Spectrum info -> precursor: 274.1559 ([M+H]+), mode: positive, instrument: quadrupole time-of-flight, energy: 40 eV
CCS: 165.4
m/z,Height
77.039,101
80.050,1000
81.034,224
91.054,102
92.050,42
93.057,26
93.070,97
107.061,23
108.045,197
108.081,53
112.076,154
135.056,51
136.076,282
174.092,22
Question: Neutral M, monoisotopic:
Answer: 273.1477
Question: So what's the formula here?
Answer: C15H19N3O2
Question: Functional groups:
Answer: pyridine, pyrimidine
Question: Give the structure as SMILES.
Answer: c1nc(C(C)C)cc(=O)n1Cc1cccc(OCC)n1
